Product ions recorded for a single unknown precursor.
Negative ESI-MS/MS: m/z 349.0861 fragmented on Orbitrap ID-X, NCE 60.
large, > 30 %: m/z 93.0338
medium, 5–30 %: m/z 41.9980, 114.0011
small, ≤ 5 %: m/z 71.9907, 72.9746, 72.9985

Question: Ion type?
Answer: [M-H]-
Question: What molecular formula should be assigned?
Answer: C16H18N2O5S
Question: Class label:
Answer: Organic acids and derivatives > Carboxylic acids and derivatives
Question: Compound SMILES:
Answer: CC1(C)SC2C(NC(=O)COc3ccccc3)C(=O)N2C1C(=O)O
Question: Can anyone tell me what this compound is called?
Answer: penicillin v
